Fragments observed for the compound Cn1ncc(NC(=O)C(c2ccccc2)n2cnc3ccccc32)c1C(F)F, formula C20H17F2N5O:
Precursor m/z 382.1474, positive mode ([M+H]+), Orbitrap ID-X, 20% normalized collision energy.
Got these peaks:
236.0993 999
382.1470 975
119.0602 643
264.0942 286
244.0880 157
207.0916 100
186.0473 55
224.0815 37
216.0931 23
